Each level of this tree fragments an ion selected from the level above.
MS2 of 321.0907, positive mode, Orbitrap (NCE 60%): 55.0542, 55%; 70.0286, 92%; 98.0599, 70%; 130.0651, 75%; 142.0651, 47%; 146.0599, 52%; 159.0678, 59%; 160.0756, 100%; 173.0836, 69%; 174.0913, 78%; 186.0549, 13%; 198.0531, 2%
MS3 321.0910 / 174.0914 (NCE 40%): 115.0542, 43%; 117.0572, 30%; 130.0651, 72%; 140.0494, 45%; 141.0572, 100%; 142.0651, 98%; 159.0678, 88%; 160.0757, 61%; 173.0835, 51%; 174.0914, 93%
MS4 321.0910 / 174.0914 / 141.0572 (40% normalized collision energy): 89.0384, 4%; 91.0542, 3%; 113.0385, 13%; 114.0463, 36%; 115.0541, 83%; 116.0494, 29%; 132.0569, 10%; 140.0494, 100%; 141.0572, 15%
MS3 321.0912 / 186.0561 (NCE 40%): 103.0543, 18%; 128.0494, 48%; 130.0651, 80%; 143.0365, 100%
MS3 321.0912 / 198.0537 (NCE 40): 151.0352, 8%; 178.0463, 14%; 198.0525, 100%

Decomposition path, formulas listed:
C15H17N2O4S+, minus C4H9NO2S gives C11H8NO2+
C15H17N2O4S+, minus C3H9NO2S gives C12H8NO2+
Which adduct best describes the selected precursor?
[M+H]+
Formula:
C15H16N2O4S
Tentative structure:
COc1cc(C(=O)N2CCS(=O)(=O)CC2)c2ccccc2n1
